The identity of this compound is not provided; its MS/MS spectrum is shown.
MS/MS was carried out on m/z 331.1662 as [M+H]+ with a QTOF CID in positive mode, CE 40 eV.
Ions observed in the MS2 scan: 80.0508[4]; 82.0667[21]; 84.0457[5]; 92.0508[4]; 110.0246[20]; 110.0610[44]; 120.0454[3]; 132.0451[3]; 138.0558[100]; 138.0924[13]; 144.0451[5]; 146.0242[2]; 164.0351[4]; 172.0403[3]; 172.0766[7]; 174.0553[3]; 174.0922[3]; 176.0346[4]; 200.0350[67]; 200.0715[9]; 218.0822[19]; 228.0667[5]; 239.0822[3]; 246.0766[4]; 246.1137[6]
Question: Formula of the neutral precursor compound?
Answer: C18H22N2O4
Question: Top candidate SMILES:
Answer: CCOC(=O)c1cccc(NC(=O)C2(C(=O)NC3CC3)CCC2)c1
